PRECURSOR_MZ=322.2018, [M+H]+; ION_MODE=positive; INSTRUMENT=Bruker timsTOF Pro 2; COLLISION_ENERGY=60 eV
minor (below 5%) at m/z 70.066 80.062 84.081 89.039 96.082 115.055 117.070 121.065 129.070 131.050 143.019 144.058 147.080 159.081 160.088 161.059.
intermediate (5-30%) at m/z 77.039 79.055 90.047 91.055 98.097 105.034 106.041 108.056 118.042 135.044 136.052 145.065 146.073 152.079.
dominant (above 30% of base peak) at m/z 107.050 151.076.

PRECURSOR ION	C18H28NO4+
DIAGNOSTIC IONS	107.050 = hydroxybenzyl, 91.055 = benzyl/tropylium, 77.039 = phenyl
FORMULA	C18H27NO4
RDBE	6
SMILES	COc1ccc(CCC2CCCCN2CCC(=O)O)cc1OC
NAME	3-{2-[2-(3,4-dimethoxyphenyl)ethyl]piperidin-1-yl}propanoic acid
